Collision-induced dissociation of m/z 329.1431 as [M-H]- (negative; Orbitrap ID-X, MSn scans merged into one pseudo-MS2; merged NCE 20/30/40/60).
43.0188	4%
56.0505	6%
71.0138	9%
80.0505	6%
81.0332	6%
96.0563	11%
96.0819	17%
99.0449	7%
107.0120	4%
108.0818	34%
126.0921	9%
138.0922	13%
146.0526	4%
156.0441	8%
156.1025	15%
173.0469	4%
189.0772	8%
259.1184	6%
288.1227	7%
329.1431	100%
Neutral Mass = 330.1503
Formula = C14H20F2N4O3
Precursor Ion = C14H19F2N4O3-
Smiles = Cn1ncc(NC(=O)N2CCOC(C3CCCO3)C2)c1C(F)F
